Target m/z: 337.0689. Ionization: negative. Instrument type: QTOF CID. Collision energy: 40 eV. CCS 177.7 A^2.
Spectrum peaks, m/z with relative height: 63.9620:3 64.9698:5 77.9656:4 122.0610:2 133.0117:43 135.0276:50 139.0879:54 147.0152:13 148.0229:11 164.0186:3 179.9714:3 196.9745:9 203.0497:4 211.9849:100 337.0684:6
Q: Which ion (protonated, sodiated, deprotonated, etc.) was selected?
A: [M-H]-
Q: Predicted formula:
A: C15H18N2O3S2
Q: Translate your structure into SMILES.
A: N(CC1CCN(C)C(=O)C1)S(=O)(=O)c1csc2ccccc12
